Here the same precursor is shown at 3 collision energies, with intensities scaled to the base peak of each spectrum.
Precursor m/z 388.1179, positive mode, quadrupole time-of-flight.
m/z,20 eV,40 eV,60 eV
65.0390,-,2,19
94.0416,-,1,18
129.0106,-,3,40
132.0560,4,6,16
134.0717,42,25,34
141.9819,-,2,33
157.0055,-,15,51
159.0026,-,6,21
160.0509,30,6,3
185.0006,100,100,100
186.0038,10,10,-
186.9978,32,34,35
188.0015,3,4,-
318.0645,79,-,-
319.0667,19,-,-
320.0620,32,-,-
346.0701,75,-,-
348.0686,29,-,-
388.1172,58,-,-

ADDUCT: [M+H]+
FRAGMENTS: 346.0701 C15H13ClN5O3+; 185.0006 C8H6ClO3+; 157.0055 C7H6ClO2+; 129.0106 C6H6ClO+
FORMULA: C18H18ClN5O3
SMILES: COc1cc(C(=O)Nc2cccc(-n3cnnn3)c2)cc(Cl)c1OC(C)C
